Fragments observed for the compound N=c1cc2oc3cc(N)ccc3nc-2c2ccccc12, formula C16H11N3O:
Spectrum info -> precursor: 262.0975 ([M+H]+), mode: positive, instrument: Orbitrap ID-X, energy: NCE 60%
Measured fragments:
92.0492 (5), 106.0648 (13), 129.0445 (3), 131.0601 (3), 140.0493 (4), 156.0805 (3), 190.0650 (10), 193.0759 (3), 195.0914 (3), 207.0917 (5), 216.0684 (3), 217.0761 (7), 218.0838 (5), 220.0870 (8), 233.0949 (6), 235.0865 (5), 245.0710 (33), 260.0822 (3), 261.0897 (5), 262.0975 (100)
